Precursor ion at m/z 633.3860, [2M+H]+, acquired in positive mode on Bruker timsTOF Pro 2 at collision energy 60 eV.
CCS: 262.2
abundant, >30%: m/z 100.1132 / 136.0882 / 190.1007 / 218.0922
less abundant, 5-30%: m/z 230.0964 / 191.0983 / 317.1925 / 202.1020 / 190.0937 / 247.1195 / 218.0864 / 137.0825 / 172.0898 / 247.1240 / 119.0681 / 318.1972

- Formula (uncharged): C17H24N4O2
- Structural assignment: CCC(CC)N1CC(C(=O)Nc2nccnc2C2CC2)CC1=O
